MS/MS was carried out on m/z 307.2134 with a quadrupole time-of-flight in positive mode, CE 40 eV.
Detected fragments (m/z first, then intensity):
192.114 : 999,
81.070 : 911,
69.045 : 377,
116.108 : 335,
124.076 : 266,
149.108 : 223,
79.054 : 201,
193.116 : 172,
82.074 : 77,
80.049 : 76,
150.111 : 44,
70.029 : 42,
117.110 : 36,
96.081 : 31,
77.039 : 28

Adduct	[M+H]+
Neutral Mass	306.2056
Precursor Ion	C16H27N4O2+
Fragments	192.114 C10H14N3O+, 81.070 C6H9+, 69.045 C3H5N2+
Formula	C16H26N4O2
Rdbe	6
Groups	urea, morpholine, pyrazole
Smiles	C1CCCC(NC(=O)N2CCOCC2CC)C1n1cccn1
Name	3-ethyl-N-[2-(1H-pyrazol-1-yl)cyclohexyl]morpholine-4-carboxamide
